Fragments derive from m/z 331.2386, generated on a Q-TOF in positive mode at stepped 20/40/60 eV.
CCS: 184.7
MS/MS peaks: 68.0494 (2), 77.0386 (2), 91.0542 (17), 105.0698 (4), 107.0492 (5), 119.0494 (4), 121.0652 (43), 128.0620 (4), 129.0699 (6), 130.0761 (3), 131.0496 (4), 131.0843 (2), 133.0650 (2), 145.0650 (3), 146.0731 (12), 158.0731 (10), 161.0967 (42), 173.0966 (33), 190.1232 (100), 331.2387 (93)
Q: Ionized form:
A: [M+H]+
Q: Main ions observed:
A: 190.1232 C12H16NO+; 161.0967 C11H13O+; 121.0652 C8H9O+
Q: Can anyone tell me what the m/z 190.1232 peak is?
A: C12H16NO+
Q: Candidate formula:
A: C20H30N2O2
Q: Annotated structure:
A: COc1cccc(C2CCCN2CCC(=O)NC2CCCCC2)c1
